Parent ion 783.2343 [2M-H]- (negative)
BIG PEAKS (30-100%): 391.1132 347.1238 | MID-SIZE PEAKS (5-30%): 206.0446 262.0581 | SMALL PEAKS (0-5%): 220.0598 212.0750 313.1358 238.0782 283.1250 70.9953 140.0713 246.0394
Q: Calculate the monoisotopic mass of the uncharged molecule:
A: 392.1206
Q: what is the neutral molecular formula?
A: C19H21FN2O4S
Q: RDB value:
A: 10
Q: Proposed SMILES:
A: Cc1nc(Cc2ccc(F)cc2)sc1C(=O)N(CC(=O)O)C1CCOCC1
Q: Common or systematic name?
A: 2-(1-{2-[(4-fluorophenyl)methyl]-4-methyl-1,3-thiazol-5-yl}-N-(oxan-4-yl)formamido)acetic acid
Q: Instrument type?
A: Bruker timsTOF Pro 2
Q: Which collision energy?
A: stepped 20/40/60 eV
Q: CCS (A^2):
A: 268.5
